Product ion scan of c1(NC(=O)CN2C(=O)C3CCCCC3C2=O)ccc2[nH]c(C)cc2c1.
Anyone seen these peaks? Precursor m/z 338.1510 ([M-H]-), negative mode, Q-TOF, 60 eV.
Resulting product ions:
SHORT (up to 5%) | 144.069 [C9H8N2-]
MEDIUM (5 to 30%) | 145.077 [C9H9N2-],171.057 [C10H7N2O-]
TALL (over 30%) | 152.072 [C8H10NO2-]
